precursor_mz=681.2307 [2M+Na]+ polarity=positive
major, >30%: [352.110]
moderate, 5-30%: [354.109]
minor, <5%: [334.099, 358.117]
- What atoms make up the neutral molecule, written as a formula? C17H19N3O2S
- How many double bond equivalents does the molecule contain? 10
- Structure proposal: Cc1cnc(C(C)NC(=O)c2ccccc2N2CCCC2=O)s1
- Instrument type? Bruker timsTOF Pro 2
- CE: stepped 20/40/60 eV
- Collision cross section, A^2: 248.8
